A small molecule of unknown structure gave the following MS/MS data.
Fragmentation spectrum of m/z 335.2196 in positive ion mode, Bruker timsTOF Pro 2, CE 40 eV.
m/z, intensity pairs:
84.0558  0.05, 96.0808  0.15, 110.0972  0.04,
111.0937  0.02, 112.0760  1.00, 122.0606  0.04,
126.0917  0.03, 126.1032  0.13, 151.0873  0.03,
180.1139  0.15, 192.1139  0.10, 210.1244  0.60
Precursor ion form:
[M+H]+
What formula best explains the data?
C16H26N6O2
Report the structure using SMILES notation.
CCCn1c(C)nnc1CN1CCCC(O)(Cc2nc(C)no2)C1
Identified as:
3-[(3-methyl-1,2,4-oxadiazol-5-yl)methyl]-1-[(5-methyl-4-propyl-4H-1,2,4-triazol-3-yl)methyl]piperidin-3-ol
